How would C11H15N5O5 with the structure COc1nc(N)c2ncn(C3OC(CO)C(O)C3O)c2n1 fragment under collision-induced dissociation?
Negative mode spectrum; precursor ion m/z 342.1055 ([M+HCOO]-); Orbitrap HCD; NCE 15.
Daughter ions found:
- +++ [above 30% of base peak]: 164.0568 / 296.0988
- ++ [5-30%]: 44.9976
- + [below 5%]: 342.1043
